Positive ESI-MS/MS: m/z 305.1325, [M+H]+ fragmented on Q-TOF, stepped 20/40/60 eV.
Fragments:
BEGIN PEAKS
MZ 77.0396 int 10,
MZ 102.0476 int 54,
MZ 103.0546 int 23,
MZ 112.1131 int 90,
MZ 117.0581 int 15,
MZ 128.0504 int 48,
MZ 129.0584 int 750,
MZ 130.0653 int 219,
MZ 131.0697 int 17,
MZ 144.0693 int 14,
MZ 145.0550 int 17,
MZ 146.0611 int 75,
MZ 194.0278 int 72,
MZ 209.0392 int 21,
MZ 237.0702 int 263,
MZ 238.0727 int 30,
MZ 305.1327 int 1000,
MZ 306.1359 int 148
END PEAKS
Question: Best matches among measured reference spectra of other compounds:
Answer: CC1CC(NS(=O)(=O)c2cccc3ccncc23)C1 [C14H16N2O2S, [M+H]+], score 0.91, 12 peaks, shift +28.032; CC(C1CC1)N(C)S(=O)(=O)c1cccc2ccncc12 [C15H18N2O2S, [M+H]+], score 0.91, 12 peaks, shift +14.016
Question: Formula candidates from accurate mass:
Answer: C9H20N8S2 (0.0 ppm), C16H20N2O2S (+2.2 ppm), C9H23ClFN4O2P (+6.9 ppm); 42 CHNOPSFCl formulas within 10 ppm
Question: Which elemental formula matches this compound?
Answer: C16H20N2O2S
Question: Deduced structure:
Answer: CCN(C1CCCC1)S(=O)(=O)c1cccc2ncccc12
